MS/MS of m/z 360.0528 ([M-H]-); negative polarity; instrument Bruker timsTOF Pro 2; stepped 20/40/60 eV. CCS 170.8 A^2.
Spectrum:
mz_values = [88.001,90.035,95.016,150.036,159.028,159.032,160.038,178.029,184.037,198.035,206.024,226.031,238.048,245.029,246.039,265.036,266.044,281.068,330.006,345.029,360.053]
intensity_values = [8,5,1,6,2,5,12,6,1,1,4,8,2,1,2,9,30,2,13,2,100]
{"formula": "C15H14F3NO4S", "smiles": "COc1ccc(OC)c(S(=O)(=O)Nc2ccccc2C(F)(F)F)c1"}
